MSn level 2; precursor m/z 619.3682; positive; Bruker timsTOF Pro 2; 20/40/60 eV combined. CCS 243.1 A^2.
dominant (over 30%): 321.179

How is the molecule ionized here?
[2M+Na]+
Candidate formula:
C15H26N2O4
Composition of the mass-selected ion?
C30H52N4NaO8+
Which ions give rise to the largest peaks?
321.179 C15H26N2NaO4+
